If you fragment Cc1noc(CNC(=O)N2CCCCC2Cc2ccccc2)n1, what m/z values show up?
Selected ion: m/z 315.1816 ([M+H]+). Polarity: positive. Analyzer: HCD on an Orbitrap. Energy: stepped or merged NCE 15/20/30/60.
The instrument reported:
70.0649 3 C4H8N+
84.0804 10 C5H10N+
91.0539 42 C7H7+
95.0601 3 C5H7N2+
117.0696 12 C9H9+
129.0695 3 C10H9+
131.0853 3 C10H11+
156.0804 10 C11H10N+
184.1120 11 C13H14N+
202.1227 100 C13H16NO+
204.1020 3
315.1823 10 C17H23N4O2+
